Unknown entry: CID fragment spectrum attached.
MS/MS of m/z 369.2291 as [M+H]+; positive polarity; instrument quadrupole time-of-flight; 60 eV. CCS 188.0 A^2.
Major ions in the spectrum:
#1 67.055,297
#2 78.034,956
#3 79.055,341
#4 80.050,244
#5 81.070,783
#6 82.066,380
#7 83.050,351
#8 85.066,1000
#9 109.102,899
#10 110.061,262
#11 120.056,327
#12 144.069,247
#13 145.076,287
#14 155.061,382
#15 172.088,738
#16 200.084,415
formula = C21H28N4O2
smiles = C1CCCCC=CC1N1CCC(OC)(c2nc(-c3ccccn3)no2)CC1
